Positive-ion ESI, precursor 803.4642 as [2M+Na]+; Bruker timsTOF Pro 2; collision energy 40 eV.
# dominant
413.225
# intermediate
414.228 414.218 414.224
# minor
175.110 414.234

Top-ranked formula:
C19H30N6O3
Compound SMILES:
COc1ccnc(N2CCCN(C(=O)C3CCCN3C(=O)NC(C)C)CC2)n1
Name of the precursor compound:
(2S)-2-[4-(4-methoxypyrimidin-2-yl)-1,4-diazepane-1-carbonyl]-N-(propan-2-yl)pyrrolidine-1-carboxamide
